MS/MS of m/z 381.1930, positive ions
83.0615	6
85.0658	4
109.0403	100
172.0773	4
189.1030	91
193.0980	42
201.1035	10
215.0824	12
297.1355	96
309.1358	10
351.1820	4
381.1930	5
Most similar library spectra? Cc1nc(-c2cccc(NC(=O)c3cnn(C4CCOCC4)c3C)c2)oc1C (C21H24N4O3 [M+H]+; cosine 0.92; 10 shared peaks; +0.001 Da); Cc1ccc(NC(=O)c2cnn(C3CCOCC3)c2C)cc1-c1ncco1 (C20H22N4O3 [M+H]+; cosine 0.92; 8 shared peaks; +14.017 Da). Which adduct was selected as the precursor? [M+H]+. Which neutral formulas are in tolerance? C21H24N4O3 (+2.3 ppm), C17H28F3N2O2P (+4.4 ppm), C10H26F2N6O7 (+6.9 ppm), C21H29FO3S (+9.4 ppm); 69 CHNOPSFCl formulas within 10 ppm. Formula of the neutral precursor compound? C21H24N4O3. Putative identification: 5-methyl-N-[2-methyl-5-(4-methyl-1,3-oxazol-2-yl)phenyl]-1-(oxan-4-yl)-1H-pyrazole-4-carboxamide. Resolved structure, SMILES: Cc1coc(-c2ccc(C)c(NC(=O)c3cnn(C4CCOCC4)c3C)c2)n1. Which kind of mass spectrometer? Bruker timsTOF Pro 2. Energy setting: 40 eV. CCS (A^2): 204.6.
